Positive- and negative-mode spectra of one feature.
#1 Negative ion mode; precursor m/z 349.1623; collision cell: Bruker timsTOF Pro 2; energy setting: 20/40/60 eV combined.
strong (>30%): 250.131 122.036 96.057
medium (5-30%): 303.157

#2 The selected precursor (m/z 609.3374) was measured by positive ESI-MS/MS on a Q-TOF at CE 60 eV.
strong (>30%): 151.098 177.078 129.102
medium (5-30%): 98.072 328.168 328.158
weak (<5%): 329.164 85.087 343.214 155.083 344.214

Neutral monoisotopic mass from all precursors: 304.1641 from 349.1623 as [M+HCOO]-; 304.1651 from 609.3374 as [2M+H]+.
Q: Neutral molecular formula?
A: C14H20N6O2
Q: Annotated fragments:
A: from the [2M+H]+ precursor, 177.078 C8H9N4O+; 151.098 C7H11N4+; 129.102 C6H13N2O+; 98.072 C4H8N3+; 85.087 C5H11N+
Q: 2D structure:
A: Cc1cc(NC(=O)NCC2CC(=O)N(C)C2)nn1CCC#N
